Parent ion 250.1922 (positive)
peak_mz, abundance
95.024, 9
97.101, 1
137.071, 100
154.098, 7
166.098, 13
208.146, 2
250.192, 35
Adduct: [M+H]+. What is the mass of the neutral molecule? 249.1841. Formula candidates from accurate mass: C11H24FN3O2 (-1.3 ppm), C14H23N3O (+3.3 ppm), C12H28NO2P (-3.4 ppm), C7H20FN9 (+9.4 ppm); 5 CHNOPSFCl formulas within 10 ppm. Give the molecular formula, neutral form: C14H23N3O. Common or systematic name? N-(2,2-dimethylpent-4-en-1-yl)-1-(propan-2-yl)-1H-pyrazole-3-carboxamide. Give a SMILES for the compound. C=CCC(C)(C)CNC(=O)c1ccn(C(C)C)n1. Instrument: Bruker timsTOF Pro 2. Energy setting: 20 eV. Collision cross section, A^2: 160.8.
